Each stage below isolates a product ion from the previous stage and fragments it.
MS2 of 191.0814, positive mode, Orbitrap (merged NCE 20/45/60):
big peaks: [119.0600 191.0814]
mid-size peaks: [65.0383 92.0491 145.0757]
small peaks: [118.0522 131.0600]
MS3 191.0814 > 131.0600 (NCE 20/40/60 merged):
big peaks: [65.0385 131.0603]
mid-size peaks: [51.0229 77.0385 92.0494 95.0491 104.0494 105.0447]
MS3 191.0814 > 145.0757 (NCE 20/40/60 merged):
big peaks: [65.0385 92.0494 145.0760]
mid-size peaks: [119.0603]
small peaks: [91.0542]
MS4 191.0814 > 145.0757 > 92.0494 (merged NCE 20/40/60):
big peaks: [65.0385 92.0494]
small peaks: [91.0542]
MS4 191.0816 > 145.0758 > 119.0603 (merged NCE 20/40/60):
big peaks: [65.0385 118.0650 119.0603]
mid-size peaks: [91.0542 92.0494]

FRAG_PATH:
C10H11N2O2+ -(C2H4O2)-> C8H7N2+
C10H11N2O2+ -(CH2O2)-> C9H9N2+ -(C3H3N)-> C6H6N+
C10H11N2O2+ -(CH2O2)-> C9H9N2+ -(C2H2)-> C7H7N2+
1. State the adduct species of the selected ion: [M+H]+
2. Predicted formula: C10H10N2O2
3. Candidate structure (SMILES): CC(C(=O)O)n1cnc2ccccc21
4. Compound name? 2-(1H-benzimidazol-1-yl)propanoic acid
